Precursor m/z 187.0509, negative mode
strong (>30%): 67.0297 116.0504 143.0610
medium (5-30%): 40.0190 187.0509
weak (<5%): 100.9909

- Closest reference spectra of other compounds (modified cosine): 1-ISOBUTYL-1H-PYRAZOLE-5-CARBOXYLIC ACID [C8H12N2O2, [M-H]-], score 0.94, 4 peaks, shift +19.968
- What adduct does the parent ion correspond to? [M-H]-
- Identify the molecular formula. C10H8N2O2
- Unsaturation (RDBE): 8
- What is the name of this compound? 3-(1H-pyrazol-1-yl)benzoic acid
- Translate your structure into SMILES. c1(-n2cccn2)cccc(C(=O)O)c1
- Instrument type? Orbitrap ID-X, MSn scans merged into one pseudo-MS2
- Energy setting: NCE 20/30/40/60 merged
